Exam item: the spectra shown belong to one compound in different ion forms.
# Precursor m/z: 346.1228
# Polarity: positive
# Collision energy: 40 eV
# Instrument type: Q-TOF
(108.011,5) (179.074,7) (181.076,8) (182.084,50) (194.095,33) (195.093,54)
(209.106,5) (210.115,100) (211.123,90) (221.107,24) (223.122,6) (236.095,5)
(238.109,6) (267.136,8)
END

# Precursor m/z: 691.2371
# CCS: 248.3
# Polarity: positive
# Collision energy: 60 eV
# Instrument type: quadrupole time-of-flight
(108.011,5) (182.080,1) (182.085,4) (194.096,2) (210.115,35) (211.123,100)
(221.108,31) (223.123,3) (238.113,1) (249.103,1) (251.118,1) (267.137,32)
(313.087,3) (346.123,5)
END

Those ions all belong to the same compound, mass 345.1155 from 346.1228 as [M+H]+, 345.1149 from 691.2371 as [2M+H]+.
formula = C17H19N3O3S
fragments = from the [M+H]+ precursor, 267.136 C16H17N3O+, 221.107 C15H13N2+, 211.123 C14H15N2+, 195.093 C13H11N2+, 181.076 C12H9N2+
smiles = c1cccc2c1c1cc(NC(=O)CNS(C)(=O)=O)ccc1n2CC
name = N-(9-ethyl-9H-carbazol-3-yl)-2-methanesulfonamidoacetamide
